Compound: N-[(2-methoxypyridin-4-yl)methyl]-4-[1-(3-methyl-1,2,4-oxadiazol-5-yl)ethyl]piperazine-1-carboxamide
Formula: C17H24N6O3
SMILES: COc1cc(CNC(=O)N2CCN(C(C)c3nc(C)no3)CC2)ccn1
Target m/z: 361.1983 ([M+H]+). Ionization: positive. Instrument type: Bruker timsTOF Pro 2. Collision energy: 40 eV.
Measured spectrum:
mass  I
277.1662  6.8
182.0925  5.9
165.0662  70.3
139.0871  13.8
133.0401  3.9
113.1077  100.0
84.0812  8.2
84.0689  2.8
CCS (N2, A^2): 180.6
